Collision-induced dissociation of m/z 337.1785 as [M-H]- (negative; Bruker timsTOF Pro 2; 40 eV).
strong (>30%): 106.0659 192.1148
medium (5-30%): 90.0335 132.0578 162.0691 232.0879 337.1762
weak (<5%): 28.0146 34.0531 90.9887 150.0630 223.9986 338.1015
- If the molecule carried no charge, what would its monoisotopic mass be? 338.1855
- Annotated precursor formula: C18H21N6O-
- The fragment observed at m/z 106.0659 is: C7H8N-
- Suggest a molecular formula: C18H22N6O
- Report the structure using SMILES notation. COCc1n[nH]c(C2CN(c3nc(C)ccc3C#N)CC2C2CC2)n1
